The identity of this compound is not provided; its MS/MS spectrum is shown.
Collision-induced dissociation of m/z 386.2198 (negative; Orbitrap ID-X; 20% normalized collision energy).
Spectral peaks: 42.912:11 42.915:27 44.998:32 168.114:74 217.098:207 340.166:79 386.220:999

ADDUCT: [M-H]-
FORMULA: C20H29N5O3
SMILES: CC(C)(C)NC(=O)c1cccc(NC(=O)N2CCC(N3CCNC3=O)CC2)c1
